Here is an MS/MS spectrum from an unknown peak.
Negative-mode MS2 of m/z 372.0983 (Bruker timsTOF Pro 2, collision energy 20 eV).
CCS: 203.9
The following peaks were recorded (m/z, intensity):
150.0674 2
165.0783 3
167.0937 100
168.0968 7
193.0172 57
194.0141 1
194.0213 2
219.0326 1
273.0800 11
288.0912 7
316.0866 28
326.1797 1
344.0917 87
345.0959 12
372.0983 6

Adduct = [M-H]-
Formula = C16H16ClN7O2
Groups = amide, benzene ring, piperidine, aryl chloride
Smiles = O=C(c1cn(-c2ccccc2Cl)nn1)N1CCCC(c2nc(=O)[nH][nH]2)C1
